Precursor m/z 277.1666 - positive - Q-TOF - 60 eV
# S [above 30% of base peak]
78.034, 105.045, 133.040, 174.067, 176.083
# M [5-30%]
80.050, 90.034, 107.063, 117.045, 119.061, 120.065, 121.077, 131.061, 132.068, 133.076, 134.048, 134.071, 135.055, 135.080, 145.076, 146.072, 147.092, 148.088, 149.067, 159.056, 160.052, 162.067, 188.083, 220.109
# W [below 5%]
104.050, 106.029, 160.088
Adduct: [M+H]+. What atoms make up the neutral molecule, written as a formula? C14H20N4O2. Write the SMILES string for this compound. Cc1nc(N2CCOCC2)ccc1NC(=O)C1(N)CC1. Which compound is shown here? 1-amino-N-[2-methyl-6-(morpholin-4-yl)pyridin-3-yl]cyclopropane-1-carboxamide.
